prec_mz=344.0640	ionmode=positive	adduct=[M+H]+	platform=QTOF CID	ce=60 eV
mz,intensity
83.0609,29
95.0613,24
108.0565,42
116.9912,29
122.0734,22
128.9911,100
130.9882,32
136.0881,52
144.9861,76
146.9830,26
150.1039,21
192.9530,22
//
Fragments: 192.9530 C6H3ClFO2S+, 83.0609 C4H7N2+
Formula: C14H15ClFN3O2S
Groups: sulfonamide; benzene ring; pyrrolidine; pyrazole; aryl fluoride; aryl chloride
Smiles: Cn1nccc1C1CCCN1S(=O)(=O)c1ccc(Cl)cc1F
